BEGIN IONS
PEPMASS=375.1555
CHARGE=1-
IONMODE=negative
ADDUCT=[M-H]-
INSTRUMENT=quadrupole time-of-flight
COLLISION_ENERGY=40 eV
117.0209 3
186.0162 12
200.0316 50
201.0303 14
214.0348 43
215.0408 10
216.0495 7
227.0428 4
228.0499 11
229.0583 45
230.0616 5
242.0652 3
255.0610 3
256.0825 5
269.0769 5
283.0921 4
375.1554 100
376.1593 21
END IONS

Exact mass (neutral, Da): 376.1623
Q: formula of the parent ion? C18H18F3N6-
What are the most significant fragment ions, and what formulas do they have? 269.0769 C10H8F3N6-, 256.0825 C10H9F3N5-, 228.0499 C8H5F3N5-, 216.0495 C7H5F3N5-, 214.0348 C7H3F3N5-
Give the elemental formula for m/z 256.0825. C10H9F3N5-
What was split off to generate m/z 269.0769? C8H10
Which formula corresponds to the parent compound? C18H19F3N6
What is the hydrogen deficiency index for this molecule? 11
Functional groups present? tertiary amine; benzene ring; imidazole; pyrimidine; trifluoromethyl
Annotated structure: FC(F)(F)c1nc(N2CCCN(Cc3ccccc3)CC2)c2nc[nH]c2n1
What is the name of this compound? 6-(4-benzyl-1,4-diazepan-1-yl)-2-(trifluoromethyl)-9H-purine
